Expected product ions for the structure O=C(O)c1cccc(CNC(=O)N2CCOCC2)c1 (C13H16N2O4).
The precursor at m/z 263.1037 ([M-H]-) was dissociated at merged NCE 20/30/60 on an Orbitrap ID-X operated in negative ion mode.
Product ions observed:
41.998:100 263.103:86 176.035:83 129.066:79 219.113:79 132.045:20 86.061:12 104.050:3
